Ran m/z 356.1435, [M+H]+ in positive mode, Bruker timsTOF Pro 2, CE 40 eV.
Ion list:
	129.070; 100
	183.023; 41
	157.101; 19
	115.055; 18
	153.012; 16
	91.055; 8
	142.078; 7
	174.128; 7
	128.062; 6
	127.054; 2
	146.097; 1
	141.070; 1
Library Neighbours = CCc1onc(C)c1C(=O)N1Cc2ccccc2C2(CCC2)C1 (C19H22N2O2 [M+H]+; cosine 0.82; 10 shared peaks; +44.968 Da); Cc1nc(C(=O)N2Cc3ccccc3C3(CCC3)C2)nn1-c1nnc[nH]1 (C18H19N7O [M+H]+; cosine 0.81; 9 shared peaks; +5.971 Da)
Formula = C19H21N3O2S
Precursor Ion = C19H22N3O2S+
Fragments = 183.023 C7H7N2O2S+; 174.128 C12H16N+; 157.101 C12H13+; 153.012 C6H5N2OS+; 142.078 C11H10+; 129.070 C10H9+; 115.055 C9H7+; 91.055 C7H7+
Smiles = O=C(Nc1nc2c(s1)COCC2)N1Cc2ccccc2C2(CCC2)C1
